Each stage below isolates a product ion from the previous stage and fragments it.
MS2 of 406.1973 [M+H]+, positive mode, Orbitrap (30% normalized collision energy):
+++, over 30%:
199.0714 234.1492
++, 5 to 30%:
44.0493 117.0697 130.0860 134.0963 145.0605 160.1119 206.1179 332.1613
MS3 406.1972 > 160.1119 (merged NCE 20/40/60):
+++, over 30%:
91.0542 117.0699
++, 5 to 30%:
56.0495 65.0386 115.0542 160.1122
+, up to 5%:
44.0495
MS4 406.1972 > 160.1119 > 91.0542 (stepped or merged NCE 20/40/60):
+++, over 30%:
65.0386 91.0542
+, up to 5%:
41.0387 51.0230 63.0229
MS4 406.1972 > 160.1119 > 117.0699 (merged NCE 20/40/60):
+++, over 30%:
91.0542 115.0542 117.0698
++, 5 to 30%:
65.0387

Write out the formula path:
C20H28N3O6+ -(C9H14N2O6)-> C11H14N+ -(C4H7N)-> C7H7+
C20H28N3O6+ -(C9H14N2O6)-> C11H14N+ -(C2H5N)-> C9H9+
Question: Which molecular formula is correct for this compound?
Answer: C20H27N3O6
Question: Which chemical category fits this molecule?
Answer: Organic acids and derivatives > Carboxylic acids and derivatives > Amino acids, peptides, and analogues
Question: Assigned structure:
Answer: CCOC(=O)C(CCc1ccccc1)NC(C)C(=O)N1C(=O)N(C)CC1C(=O)O
Question: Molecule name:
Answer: imidapril
